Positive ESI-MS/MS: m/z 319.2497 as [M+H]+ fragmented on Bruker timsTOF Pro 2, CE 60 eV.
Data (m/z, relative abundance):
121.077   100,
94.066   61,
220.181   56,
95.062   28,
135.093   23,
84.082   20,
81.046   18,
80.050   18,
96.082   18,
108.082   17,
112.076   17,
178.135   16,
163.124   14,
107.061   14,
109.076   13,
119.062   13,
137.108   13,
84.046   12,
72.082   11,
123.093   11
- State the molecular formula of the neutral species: C18H30N4O
- Compound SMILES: N1(C(C)C)CCC(N2CCC(c3ccnn3CCC)CC2)C1=O
- Identify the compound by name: 1-(propan-2-yl)-3-[4-(1-propyl-1H-pyrazol-5-yl)piperidin-1-yl]pyrrolidin-2-one
